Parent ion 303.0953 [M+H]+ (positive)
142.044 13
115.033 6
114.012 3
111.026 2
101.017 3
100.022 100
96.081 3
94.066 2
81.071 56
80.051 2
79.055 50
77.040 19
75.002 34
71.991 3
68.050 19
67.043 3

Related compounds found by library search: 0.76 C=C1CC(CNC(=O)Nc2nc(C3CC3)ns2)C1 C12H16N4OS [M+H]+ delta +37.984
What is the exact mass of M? 302.0871
What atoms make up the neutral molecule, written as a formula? C11H18N4O2S2
Looking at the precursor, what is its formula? C11H19N4O2S2+
Exercise: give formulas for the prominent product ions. 100.022 C4H6NS+, 81.071 C6H9+, 79.055 C6H7+
Proposed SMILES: NS(=O)(=O)CC1CCC(Nc2nc(C3CC3)ns2)C1
Identity: rac-[(1R,3S)-3-[(3-cyclopropyl-1,2,4-thiadiazol-5-yl)amino]cyclopentyl]methanesulfonamide
Instrument: Bruker timsTOF Pro 2
Which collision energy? 60 eV
